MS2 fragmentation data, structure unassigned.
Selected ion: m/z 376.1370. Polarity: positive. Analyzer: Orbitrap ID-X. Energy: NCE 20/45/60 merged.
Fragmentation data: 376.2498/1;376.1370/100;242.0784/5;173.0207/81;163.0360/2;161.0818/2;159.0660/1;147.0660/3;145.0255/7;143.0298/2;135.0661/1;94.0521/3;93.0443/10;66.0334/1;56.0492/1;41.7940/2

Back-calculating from [M+H]+, 376.1370 - 1.0073 yields a neutral mass of 375.1297 Da.
Mass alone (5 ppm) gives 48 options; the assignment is C18H16F3N5O, error -2.6 ppm, RDBE 12.
Annotated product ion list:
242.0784 C12H11F3NO+, loss of C6H6N4
173.0207 C8H4F3O+, loss of C10H13N5
147.0660 C7H7N4+, loss of C11H10F3NO
145.0255 C7H4F3+, loss of C11H13N5O
93.0443 C5H5N2+, loss of C13H12F3N3O
Interpreted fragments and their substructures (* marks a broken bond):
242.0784 *CCN(CC*)C(=O)c1ccc(C(F)(F)F)cc1
173.0207 *C(=O)c1ccc(C(F)(F)F)cc1
145.0255 *c1ccc(C(F)(F)F)cc1
We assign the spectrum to 1-{[1,2,4]TRIAZOLO[4,3-A]PYRIDIN-3-YL}-4-[4-(TRIFLUOROMETHYL)BENZOYL]PIPERAZINE, formula C18H16F3N5O, SMILES O=C(c1ccc(C(F)(F)F)cc1)N1CCN(c2nnc3ccccn23)CC1.
